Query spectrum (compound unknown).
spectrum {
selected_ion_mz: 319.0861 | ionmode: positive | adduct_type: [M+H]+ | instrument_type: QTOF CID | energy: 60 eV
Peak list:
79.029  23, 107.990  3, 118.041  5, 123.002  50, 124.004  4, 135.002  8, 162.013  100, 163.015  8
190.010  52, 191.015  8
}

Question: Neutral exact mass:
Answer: 318.0787
Question: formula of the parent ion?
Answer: C14H15N4O3S+
Question: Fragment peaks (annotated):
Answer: 162.013 C7H4N3S+, 135.002 C6H3N2S+, 123.002 C5H3N2S+, 79.029 C4H3N2+
Question: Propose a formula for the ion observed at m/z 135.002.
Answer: C6H3N2S+
Question: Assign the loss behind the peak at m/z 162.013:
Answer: C7H11NO3
Question: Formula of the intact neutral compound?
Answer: C14H14N4O3S
Question: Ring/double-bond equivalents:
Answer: 10
Question: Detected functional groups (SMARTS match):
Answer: carboxylic acid; amide; piperidine; thiazole; pyrimidine
Question: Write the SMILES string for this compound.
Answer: C1CCCN(C(=O)c2csc(-c3ncccn3)n2)C1C(=O)O
